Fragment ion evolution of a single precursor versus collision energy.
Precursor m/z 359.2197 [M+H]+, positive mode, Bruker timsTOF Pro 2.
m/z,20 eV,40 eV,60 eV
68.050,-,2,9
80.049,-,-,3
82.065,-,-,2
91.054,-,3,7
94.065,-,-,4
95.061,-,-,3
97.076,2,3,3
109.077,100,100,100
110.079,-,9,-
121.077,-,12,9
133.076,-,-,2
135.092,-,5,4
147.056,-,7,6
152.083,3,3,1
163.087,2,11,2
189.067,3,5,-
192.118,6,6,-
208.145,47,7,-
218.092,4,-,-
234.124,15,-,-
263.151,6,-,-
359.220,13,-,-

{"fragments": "234.124 C12H16N3O2+; 208.145 C11H18N3O+; 163.087 C9H11N2O+; 121.077 C7H9N2+; 109.077 C6H9N2+", "formula": "C18H26N6O2", "smiles": "CCN1C(=O)CCC(C(=O)NCc2cn(C)nc2C)C1c1ccnn1C"}
